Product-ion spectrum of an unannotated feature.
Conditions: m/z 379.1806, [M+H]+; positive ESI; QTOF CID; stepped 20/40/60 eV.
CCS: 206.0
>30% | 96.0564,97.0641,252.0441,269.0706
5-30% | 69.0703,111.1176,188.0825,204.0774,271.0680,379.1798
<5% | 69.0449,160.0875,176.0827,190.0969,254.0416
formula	C18H26N4O3S
smiles	Cn1ncnc1COc1ccc(S(=O)(=O)NC2CCCCCCC2)cc1
